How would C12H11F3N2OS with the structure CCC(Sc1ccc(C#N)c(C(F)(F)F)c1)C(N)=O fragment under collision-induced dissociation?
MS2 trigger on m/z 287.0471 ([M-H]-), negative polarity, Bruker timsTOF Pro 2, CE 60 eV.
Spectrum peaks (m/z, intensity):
DOMINANT, above 30% of base peak: m/z 185.033
INTERMEDIATE, 5-30%: m/z 98.003; 115.031; 118.010; 138.017; 145.022; 158.022; 164.020; 201.994
MINOR, below 5%: m/z 125.014; 165.027; 174.990
